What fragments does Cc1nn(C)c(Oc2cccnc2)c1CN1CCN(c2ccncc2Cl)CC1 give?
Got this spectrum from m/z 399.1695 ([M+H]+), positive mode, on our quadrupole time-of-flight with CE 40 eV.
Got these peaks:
strong (>30%): 202.0983
medium (5-30%): 130.0662 131.0740 159.0683 161.0723 174.1039 175.0886
weak (<5%): 120.0450 145.0770 158.0610 174.0799 187.0751
CCS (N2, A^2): 194.8
